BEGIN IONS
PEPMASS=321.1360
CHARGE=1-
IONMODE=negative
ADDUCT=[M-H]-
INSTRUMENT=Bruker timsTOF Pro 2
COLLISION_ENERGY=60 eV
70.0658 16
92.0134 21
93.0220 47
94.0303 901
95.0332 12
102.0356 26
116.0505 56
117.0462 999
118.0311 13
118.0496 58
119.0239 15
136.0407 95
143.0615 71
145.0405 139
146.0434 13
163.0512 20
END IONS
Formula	C18H18N4O2
Smiles	N#Cc1ccccc1N1CCCN(C(=O)c2cccnc2O)CC1
Name	2-[4-(2-hydroxypyridine-3-carbonyl)-1,4-diazepan-1-yl]benzonitrile
